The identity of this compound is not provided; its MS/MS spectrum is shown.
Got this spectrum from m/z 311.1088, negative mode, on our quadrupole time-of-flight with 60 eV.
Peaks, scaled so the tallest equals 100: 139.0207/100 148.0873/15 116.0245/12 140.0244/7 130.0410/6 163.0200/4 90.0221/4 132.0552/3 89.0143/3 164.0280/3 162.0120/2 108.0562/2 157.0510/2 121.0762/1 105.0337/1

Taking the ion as [M-H]-, the neutral mass is 311.1088 + 1.0073 = 312.1161 Da.
With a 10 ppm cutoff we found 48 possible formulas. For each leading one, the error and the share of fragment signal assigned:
C15H16N6S +1.2 ppm, 100%
C12H17FN6OS -2.5 ppm, 100%
C13H18FN4O2P +3.0 ppm, 100%
C12H14F2N6O2 +4.6 ppm, 100%
C14H21ClN4S -4.7 ppm, 96%
Equal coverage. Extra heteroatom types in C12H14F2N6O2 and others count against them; C15H16N6S stands (+1.2 ppm, RDBE 11).
Fragment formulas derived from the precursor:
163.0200 C7H5N3S-, loss of C8H10N3
148.0873 C8H10N3-, loss of C7H5N3S
139.0207 C5H5N3S-, loss of C10H10N3
130.0410 C7H4N3-, loss of C8H11N3S
116.0245 C6H2N3-, loss of C9H13N3S
Parts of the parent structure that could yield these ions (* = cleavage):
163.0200 *Sc1nc(C)nc2[nH]ccc12
148.0873 *c1nnc(C2CC2)n1C1CC1
130.0410 *c1nc(C)nc2[nH]ccc12
116.0245 *c1nc(*)c2cc[nH]c2n1
Everything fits 3,4-dicyclopropyl-5-({2-methyl-7H-pyrrolo[2,3-d]pyrimidin-4-yl}sulfanyl)-4H-1,2,4-triazole, C15H16N6S, SMILES Cc1nc(Sc2nnc(C3CC3)n2C2CC2)c2cc[nH]c2n1.
